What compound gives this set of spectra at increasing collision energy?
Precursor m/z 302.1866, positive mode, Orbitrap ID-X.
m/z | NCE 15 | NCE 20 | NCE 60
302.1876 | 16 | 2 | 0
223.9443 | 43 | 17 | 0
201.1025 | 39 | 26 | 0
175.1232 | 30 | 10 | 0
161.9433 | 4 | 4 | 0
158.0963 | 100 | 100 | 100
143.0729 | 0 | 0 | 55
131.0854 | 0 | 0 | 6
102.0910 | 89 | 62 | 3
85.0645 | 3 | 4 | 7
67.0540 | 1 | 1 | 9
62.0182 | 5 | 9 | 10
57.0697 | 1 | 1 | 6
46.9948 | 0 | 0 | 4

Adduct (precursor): [M+H]+
Assign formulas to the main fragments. 201.1025 C12H13N2O+, 175.1232 C11H15N2+, 158.0963 C11H12N+, 143.0729 C10H9N+, 102.0910 C5H12NO+
Which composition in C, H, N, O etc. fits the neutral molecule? C17H23N3O2
Connectivity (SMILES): Cc1cccc2[nH]cc(CCNC(=O)NC3CCOCC3)c12
